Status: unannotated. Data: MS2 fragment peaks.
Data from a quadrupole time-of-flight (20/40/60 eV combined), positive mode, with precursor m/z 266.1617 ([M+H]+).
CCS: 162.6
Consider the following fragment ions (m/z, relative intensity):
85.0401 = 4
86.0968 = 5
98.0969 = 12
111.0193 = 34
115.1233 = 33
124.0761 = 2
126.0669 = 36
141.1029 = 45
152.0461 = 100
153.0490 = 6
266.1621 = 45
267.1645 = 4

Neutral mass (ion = [M+H]+): 266.1617 - 1.0073 = 265.1544 Da.
Considering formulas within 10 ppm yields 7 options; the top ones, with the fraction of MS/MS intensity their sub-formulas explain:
C12H19N5O2 +2.1 ppm, 97%
C9H20FN5O3 -2.2 ppm, 35%
C7H20ClN9 +5.3 ppm, 71%
Fragment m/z 126.0669 (C5H8N3O+) is derivable from C12H19N5O2 only; C7H20ClN9 lacks the atoms for it.
The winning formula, C12H19N5O2, shows a +2.1 ppm deviation and RDBE 6.
Subformula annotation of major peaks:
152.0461 C6H6N3O2+, loss of C6H14N2
141.1029 C7H13N2O+, loss of C5H7N3O
126.0669 C5H8N3O+, loss of C7H12N2O
115.1233 C6H15N2+, loss of C6H5N3O2
98.0969 C6H12N+, loss of C6H8N4O2
86.0968 C5H12N+, loss of C7H8N4O2
85.0401 C3H5N2O+, loss of C9H15N3O
Fragment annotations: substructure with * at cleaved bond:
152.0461 *C(=O)Nc1cc(OC)ncn1
141.1029 *C(=O)NC1CCNC1(C)C
126.0669 *Nc1cc(OC)ncn1
115.1233 *NC1CCNC1(C)C
Output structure COc1cc(NC(=O)NC2CCNC2(C)C)ncn1, formula C12H19N5O2.
